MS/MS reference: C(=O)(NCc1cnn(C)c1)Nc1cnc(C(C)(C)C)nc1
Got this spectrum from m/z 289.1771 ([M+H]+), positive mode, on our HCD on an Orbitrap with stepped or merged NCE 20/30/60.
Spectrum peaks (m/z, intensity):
strong (>30%): 178.0978 [C9H12N3O+] 289.1777 [C14H21N6O+]
medium (5-30%): 95.0604 [C5H7N2+] 163.0741 [C8H9N3O+] 112.0870 [C5H10N3+] 152.1183 [C8H14N3+] 57.0699 [C4H9+] 137.0948 [C7H11N3+] 122.0349 [C5H4N3O+] 148.0506 162.0663 [C8H8N3O+]
weak (<5%): 137.0711 135.0428 [C6H5N3O+] 96.0556 [C4H6N3+] 136.0870 [C7H10N3+]
